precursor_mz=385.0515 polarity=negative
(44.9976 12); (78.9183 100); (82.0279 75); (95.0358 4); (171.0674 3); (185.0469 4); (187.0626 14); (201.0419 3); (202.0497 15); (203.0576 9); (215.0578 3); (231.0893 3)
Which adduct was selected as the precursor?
[M+HCOO]-
Formula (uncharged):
C13H17BrN4O2
Give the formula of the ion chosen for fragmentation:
C14H18BrN4O4-
Peaks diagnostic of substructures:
78.9183 = bromide
Groups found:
benzene ring, aryl bromide
Annotation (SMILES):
CCOc1cc(CNc2ncn[nH]2)cc(Br)c1OCC
Instrument:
Orbitrap ID-X
Energy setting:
60% (normalized)
